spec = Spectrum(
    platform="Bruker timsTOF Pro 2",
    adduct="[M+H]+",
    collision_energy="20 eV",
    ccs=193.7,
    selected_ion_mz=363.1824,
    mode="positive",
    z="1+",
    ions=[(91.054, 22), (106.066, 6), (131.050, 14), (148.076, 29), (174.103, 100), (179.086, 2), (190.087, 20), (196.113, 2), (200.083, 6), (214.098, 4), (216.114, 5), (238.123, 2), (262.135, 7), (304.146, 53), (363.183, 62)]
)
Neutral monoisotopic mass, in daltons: 362.1743
Precursor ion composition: C21H23N4O2+
The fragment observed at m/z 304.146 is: C19H18N3O+
Molecular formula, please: C21H22N4O2
Output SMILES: CC(=O)NC(CC(=O)Nc1ccnn1Cc1ccccc1)c1ccccc1
Name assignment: N-(1-benzyl-1H-pyrazol-5-yl)-3-acetamido-3-phenylpropanamide
